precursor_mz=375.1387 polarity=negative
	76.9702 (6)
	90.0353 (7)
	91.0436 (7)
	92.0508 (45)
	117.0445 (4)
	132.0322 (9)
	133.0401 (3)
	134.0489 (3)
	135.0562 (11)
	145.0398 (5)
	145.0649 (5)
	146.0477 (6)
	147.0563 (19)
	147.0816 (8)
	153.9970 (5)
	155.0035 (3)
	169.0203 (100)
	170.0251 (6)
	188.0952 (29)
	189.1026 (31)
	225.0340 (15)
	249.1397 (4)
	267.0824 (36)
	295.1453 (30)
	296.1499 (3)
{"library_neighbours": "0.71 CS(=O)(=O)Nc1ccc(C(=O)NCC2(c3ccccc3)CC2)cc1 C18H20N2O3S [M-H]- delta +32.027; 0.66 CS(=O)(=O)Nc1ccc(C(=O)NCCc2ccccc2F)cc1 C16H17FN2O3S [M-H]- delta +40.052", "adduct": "[M-H]-", "neutral_mass": "376.1457", "formula": "C19H24N2O4S", "name": "N-(2-benzyl-3-hydroxy-2-methylpropyl)-4-methanesulfonamidobenzamide", "smiles": "CC(CO)(CNC(=O)c1ccc(NS(C)(=O)=O)cc1)Cc1ccccc1", "instrument": "Bruker timsTOF Pro 2", "collision_energy": "60 eV", "ccs": "201.1"}
